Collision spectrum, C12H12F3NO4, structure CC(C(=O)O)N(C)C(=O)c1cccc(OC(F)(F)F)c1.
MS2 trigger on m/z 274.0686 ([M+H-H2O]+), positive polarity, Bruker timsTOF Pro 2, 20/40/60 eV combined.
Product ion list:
189.0163 999
246.0743 169
95.0280 150
95.0308 142
75.0218 65
161.0178 61
189.0562 43
92.0234 30
190.0126 29
CCS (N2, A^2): 154.0
